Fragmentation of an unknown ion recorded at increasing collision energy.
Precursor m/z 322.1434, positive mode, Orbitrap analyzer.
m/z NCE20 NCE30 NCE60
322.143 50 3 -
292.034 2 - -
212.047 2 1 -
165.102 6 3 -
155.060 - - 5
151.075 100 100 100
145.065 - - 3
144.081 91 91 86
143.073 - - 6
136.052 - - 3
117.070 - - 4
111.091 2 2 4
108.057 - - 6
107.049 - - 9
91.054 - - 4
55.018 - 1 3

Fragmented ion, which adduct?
[M+H]+
Which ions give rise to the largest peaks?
151.075 C9H11O2+, 144.081 C10H10N+
From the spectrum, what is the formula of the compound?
C20H19NO3
Identify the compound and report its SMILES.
c12ccccc1c(NC(=O)Cc1ccc(OC)c(OC)c1)ccc2
